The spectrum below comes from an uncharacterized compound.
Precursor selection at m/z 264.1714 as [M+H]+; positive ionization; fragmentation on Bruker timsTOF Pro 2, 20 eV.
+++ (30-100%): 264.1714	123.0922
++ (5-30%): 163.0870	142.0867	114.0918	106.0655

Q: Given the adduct [M+H]+, what is the neutral mass? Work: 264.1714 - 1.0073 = 263.1641 Da.
Against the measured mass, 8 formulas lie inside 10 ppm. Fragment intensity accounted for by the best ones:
C7H21N9S +0.2 ppm, 65%
C11H22FN3O3 -1.5 ppm, 13%
C14H21N3O2 +2.8 ppm, 100%
C7H18FN9O +8.7 ppm, 74%
Formula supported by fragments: C14H21N3O2, +2.8 ppm, RDBE 6.
Reading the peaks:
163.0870 C9H11N2O+, loss of C5H11NO
142.0867 C7H12NO2+, loss of C7H10N2
123.0922 C7H11N2+, loss of C7H11NO2
114.0918 C6H12NO+, loss of C8H10N2O
106.0655 C7H8N+, loss of C7H14N2O2
Confirmed: c1cccc(C(C)NC(=O)CNC(=O)C(C)(C)C)n1 (C14H21N3O2).
